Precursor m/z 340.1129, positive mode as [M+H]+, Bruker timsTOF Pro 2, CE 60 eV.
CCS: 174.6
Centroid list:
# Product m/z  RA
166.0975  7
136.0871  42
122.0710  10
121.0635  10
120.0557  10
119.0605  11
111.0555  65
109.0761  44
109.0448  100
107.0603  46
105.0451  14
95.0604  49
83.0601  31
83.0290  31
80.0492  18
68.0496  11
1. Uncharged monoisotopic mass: 339.1053
2. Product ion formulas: 111.0555 C5H7N2O+, 109.0448 C7H6F+, 95.0604 C5H7N2+
3. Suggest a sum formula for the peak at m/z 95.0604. C5H7N2+
4. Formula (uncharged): C15H18FN3O3S
5. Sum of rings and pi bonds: 8
6. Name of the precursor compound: 4-(3-fluoro-2-methylbenzenesulfonyl)-2-(1-methyl-1H-pyrazol-4-yl)morpholine
7. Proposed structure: O=S(=O)(c1cccc(F)c1C)N1CCOC(c2cnn(C)c2)C1
